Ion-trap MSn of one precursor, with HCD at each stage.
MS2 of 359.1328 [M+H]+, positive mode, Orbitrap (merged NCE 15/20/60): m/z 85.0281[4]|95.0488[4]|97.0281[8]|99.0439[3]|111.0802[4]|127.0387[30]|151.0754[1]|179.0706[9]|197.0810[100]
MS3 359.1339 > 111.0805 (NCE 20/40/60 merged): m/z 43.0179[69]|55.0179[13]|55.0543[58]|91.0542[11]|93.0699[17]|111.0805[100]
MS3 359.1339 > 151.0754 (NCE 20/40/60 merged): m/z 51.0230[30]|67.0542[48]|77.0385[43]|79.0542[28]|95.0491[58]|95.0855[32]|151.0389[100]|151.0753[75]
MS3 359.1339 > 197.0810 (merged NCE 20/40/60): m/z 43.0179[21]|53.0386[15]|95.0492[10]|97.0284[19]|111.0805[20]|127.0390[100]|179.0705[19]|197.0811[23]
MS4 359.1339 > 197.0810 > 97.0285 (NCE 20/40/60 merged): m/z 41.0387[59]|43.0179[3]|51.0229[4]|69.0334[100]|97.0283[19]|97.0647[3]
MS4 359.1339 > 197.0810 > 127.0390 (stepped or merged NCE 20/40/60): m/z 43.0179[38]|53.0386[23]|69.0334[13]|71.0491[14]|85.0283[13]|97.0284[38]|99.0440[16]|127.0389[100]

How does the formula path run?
C16H23O9+ -(C9H12O8)-> C7H11O+
C16H23O9+ -(C7H12O7)-> C9H11O2+
C16H23O9+ -(C6H10O5)-> C10H13O4+ -(C5H8O2)-> C5H5O2+
C16H23O9+ -(C6H10O5)-> C10H13O4+ -(C4H6O)-> C6H7O3+
Question: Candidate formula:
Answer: C16H22O9
Question: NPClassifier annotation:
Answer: Terpenoids > Monoterpenoids
Question: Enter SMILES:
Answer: C=CC1C(OC2OC(CO)C(O)C(O)C2O)OC=C2C(=O)OCCC21
Question: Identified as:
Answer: Sweroside
